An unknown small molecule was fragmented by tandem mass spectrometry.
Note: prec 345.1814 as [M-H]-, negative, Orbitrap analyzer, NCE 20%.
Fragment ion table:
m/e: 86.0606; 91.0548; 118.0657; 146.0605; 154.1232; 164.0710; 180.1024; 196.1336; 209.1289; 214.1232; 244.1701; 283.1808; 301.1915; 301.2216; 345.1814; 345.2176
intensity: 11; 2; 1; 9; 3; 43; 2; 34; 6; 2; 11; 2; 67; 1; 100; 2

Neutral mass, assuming [M-H]-: 345.1814 + 1.0073 = 346.1887 Da.
5 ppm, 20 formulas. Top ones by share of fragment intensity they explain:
C9H24F2N8O4 -0.5 ppm, 71%
C19H26N2O4 -1.7 ppm, 99%
C12H26N8O2S -3.7 ppm, 92%
C16H27FN2O5 -5.0 ppm, 87%
C19H26N2O4 explains the most fragment signal, so it is taken as the formula (-1.7 ppm, 8 rings plus double bonds).
Assign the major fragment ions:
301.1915 C18H25N2O2-, loss of carbon dioxide (CO2)
196.1336 C11H18NO2-, loss of C8H7NO2
164.0710 C9H10NO2-, loss of C10H15NO2
146.0605 C9H8NO-, loss of C10H17NO3
86.0606 C4H8NO-, loss of C15H17NO3
Cleaved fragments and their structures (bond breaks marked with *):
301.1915 *CN(Cc1ccccc1)C(=O)C1CCN(C(=O)C(C)C)CC1
164.0710 *N(CC(=O)O)Cc1ccccc1
86.0606 *N(*)C(=O)C(C)C
Pretty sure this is CC(C)C(=O)N1CCC(C(=O)N(CC(=O)O)Cc2ccccc2)CC1 - formula checks out as C19H26N2O4.
